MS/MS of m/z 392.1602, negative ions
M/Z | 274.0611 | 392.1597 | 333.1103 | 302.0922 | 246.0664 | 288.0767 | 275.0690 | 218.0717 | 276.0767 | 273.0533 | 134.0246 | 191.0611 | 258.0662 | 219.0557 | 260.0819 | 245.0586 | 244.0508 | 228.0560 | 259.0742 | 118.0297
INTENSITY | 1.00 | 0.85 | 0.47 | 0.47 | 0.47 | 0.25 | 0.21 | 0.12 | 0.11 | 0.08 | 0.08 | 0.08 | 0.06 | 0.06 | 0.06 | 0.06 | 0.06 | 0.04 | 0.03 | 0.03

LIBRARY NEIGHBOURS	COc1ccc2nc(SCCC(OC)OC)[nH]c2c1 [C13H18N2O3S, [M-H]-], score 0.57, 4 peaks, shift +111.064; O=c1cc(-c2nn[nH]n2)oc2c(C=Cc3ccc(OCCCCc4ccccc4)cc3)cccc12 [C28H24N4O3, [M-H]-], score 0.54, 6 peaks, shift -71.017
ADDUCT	[M-H]-
NEUTRAL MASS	393.1689
FORMULA	C22H23N3O4
CLASS	Diazanaphthalenes / Benzodiazines
NAME	Erlotinib
SMILES	C#Cc1cccc(Nc2ncnc3cc(OCCOC)c(OCCOC)cc23)c1
INSTRUMENT	Orbitrap ID-X, MSn scans merged into one pseudo-MS2
COLLISION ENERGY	merged NCE 20/30/40/60
